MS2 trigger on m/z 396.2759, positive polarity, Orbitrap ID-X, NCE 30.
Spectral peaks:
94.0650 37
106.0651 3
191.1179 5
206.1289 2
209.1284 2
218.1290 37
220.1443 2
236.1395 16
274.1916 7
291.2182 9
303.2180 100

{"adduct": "[M+H]+", "neutral_mass": "395.2685", "formula": "C23H33N5O", "rdbe": "10", "smiles": "CCCn1nc(C(=O)N2CCCCC2)c2c1CCC(NCCc1ccncc1)C2"}
